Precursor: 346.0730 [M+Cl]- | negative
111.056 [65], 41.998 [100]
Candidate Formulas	C14H18ClN3O3 (-0.2 ppm), C12H20ClF2N3S (+0.5 ppm), C10H16F3N5OS (+2.7 ppm); 18 CHNOPSFCl formulas within 5 ppm
Formula	C14H18ClN3O3
Fragments	41.998 CNO-
Diagnostic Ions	41.998 = cyanate
Smiles	CCOC(=O)N1CCN(C(=O)Nc2cccc(Cl)c2)CC1
Instrument	Orbitrap ID-X
Collision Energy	NCE 60%
